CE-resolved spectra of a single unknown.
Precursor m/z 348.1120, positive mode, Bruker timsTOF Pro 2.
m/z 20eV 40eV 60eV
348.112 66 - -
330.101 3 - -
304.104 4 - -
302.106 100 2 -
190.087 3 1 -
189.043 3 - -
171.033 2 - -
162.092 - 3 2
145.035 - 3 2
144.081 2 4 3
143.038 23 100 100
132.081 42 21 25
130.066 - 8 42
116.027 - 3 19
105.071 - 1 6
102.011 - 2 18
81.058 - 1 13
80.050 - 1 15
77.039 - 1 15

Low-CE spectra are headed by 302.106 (C16H17ClN3O+); high-CE spectra are headed by 143.038 (C6H8ClN2+).
Which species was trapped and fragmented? [M+H]+. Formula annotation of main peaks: 302.106 C16H17ClN3O+; 143.038 C6H8ClN2+; 132.081 C9H10N+; 130.066 C9H8N+; 80.050 C5H6N+; 77.039 C6H5+. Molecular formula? C17H18ClN3O3. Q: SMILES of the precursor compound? Cc1nn(CC(=O)N2Cc3ccccc3CC2C(=O)O)c(C)c1Cl.
